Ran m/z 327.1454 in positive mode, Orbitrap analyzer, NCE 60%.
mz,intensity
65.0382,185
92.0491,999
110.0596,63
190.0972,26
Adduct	[M+H]+
Formula	C17H18N4O3
Fragments	110.0596 C6H8NO+; 92.0491 C6H6N+
Rdbe	11
Smiles	O=C(NCc1ccnc(N2CCCC2=O)c1)OCc1cccnc1
